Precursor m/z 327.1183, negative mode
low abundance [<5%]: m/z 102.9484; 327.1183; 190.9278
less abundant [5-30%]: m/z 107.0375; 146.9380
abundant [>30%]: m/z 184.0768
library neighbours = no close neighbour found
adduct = [M-H]-
candidate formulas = C13H23F3N2S2 (+0.3 ppm), C18H20N2O2S (+3.1 ppm), C8H18F2N8O2S (+4.3 ppm); 29 CHNOPSFCl formulas within 5 ppm
formula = C18H20N2O2S
fragments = 184.0768 C12H10NO-, 107.0375 C6H5NO-
rdbe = 10
name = 1-(4-phenoxyphenyl)-3-(tetrahydrofuran-2-ylmethyl)thiourea
smiles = S=C(NCC1CCCO1)Nc1ccc(Oc2ccccc2)cc1
instrument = Orbitrap ID-X
collision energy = NCE 30
